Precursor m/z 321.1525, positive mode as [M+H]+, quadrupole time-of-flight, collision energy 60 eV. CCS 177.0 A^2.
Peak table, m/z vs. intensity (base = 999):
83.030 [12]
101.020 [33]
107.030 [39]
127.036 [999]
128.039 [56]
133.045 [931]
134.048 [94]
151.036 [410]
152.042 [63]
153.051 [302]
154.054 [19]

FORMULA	C16H18F2N4O
SMILES	OC1(Cn2ccnn2)CCN(CC=Cc2ccc(F)cc2F)C1
